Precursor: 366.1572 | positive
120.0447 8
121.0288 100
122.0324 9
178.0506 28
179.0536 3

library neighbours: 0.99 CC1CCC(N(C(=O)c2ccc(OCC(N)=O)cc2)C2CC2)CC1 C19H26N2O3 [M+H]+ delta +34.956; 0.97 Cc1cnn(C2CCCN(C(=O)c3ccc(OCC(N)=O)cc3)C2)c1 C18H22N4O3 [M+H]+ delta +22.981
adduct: [M+H]+
candidate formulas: C19H19N5O3 (+3.1 ppm), C16H29ClNO4P (-6.4 ppm), C11H26F3N5OS2 (-8.7 ppm); 70 CHNOPSFCl formulas within 10 ppm
formula: C19H19N5O3
smiles: CCc1n[nH]c(-c2ccccc2NC(=O)c2ccc(OCC(N)=O)cc2)n1
instrument: Bruker timsTOF Pro 2
collision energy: 40 eV
ccs: 193.7
